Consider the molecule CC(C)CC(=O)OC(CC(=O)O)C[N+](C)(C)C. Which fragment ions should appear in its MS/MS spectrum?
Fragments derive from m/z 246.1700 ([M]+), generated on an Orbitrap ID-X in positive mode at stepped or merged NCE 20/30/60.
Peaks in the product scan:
strong (>30%): 85.0281 [C4H5O2+] 246.1701 [C12H24NO4+]
medium (5-30%): 57.0697 [C4H9+] 60.0806 [C3H10N+] 187.0965 [C9H15O4+]
weak (<5%): 57.0333 [C3H5O+] 85.0645 [C5H9O+] 144.1018 [C7H14NO2+]
